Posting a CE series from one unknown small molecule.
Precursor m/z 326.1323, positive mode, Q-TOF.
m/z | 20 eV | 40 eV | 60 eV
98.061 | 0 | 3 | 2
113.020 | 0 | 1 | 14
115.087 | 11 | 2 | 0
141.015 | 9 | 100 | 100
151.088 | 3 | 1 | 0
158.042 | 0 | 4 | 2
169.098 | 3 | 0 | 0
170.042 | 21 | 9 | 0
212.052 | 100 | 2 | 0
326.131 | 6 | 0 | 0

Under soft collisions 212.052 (C10H8F2NO2+) leads; under hard collisions 141.015 (C7H3F2O+) leads.
1. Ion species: [M+H]+
2. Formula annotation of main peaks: 212.052 C10H8F2NO2+, 170.042 C8H6F2NO+, 141.015 C7H3F2O+, 115.087 C5H11N2O+, 113.020 C6H3F2+
3. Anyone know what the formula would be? C15H17F2N3O3
4. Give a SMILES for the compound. CN1CCC(NC(=O)CCNC(=O)c2ccc(F)cc2F)C1=O
5. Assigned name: 3-[(2,4-difluorophenyl)formamido]-N-(1-methyl-2-oxopyrrolidin-3-yl)propanamide
